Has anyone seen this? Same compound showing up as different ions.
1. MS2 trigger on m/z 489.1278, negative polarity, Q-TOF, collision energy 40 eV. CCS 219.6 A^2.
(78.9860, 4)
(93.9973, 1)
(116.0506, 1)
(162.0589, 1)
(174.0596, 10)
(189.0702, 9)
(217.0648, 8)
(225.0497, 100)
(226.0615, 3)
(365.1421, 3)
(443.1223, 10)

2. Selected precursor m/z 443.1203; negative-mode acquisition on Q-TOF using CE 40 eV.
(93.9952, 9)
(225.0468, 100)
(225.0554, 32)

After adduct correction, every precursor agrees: 444.1296 from 489.1278 as [M+HCOO]-; 444.1276 from 443.1203 as [M-H]-.
formula: C21H24N4O3S2
fragments: from the [M-H]- precursor, 93.9952 CH4NO2S-
smiles: C1CC(CNC(=O)c2cn(-c3ccccc3)nc2-c2cccs2)CCN1S(C)(=O)=O
name: N-[(1-methanesulfonylpiperidin-4-yl)methyl]-1-phenyl-3-(thiophen-2-yl)-1H-pyrazole-4-carboxamide
